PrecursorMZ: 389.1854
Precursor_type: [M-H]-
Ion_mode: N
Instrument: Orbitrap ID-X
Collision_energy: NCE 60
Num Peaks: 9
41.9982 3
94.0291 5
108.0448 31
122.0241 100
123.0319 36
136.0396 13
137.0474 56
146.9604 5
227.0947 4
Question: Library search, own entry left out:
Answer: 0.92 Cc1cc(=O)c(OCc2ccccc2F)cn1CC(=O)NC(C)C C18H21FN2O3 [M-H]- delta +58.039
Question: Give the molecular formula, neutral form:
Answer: C24H26N2O3
Question: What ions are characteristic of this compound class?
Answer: 41.9982 = cyanate
Question: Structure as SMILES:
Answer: Cc1ccc(COc2cn(CC(=O)NCCc3ccccc3)c(C)cc2=O)cc1
